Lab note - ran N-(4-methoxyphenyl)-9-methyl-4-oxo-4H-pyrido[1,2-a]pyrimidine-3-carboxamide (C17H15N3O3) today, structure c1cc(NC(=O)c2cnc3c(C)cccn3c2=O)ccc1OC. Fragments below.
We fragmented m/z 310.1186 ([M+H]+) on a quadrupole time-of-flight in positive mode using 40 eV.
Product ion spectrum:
92.050   1.000 [C6H6N+] / 110.061   0.033 [C6H8NO+] / 119.061   0.578 [C7H7N2+] / 174.055   0.026 / 187.051   0.936 [C10H7N2O2+] / 192.066   0.049 / 249.091   0.080 / 292.109   0.026 [C17H14N3O2+]
Collision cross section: 170.9
